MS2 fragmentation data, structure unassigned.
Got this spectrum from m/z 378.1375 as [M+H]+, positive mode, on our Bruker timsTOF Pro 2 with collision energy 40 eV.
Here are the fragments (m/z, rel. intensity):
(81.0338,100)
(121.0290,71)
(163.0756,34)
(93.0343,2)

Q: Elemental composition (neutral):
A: C19H23NO5S
Q: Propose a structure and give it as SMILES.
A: CCCOc1ccc(C(=O)N(Cc2ccco2)C2CCS(=O)(=O)C2)cc1
